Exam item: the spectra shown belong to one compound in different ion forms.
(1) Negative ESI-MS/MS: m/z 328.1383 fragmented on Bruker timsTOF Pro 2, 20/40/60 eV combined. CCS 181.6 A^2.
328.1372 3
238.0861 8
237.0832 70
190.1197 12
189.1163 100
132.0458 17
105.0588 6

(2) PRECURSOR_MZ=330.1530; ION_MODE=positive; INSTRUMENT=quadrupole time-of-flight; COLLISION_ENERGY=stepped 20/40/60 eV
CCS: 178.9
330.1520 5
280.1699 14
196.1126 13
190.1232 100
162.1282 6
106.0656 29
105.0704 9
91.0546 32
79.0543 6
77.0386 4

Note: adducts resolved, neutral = 329.1456 from 328.1383 as [M-H]-, 329.1457 from 330.1530 as [M+H]+.
FORMULA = C19H23NO2S
FRAGMENTS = from the [M-H]- precursor, 237.0832 C12H15NO2S-; 189.1163 C12H15NO-; 132.0458 C8H6NO-; 105.0588 C7H7N-
SMILES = CCC(C)C(=O)Nc1cccc(CS(=O)Cc2ccccc2)c1
